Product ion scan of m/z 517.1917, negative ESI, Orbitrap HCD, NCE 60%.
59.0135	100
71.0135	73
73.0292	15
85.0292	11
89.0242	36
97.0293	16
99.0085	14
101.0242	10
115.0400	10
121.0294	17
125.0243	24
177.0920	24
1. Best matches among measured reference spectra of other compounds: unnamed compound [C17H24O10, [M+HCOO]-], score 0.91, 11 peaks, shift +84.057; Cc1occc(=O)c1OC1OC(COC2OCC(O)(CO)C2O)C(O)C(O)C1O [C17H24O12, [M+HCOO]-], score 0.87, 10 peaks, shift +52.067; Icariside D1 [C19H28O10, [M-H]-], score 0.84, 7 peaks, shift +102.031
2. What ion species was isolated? [M+HCOO]-
3. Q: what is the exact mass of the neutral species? 472.1945
4. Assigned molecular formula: C22H32O11
5. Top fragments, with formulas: 89.0242 C3H5O3-; 71.0135 C3H3O2-; 59.0135 C2H3O2-
6. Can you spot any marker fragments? 59.0135 = acetate or sugar cross-ring ion
7. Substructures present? phenol, alcohol, glycoside, benzene ring, prenyl
8. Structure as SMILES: CC(C)=CCc1cc(OC2OC(COC3OCC(O)(CO)C3O)C(O)C(O)C2O)ccc1O
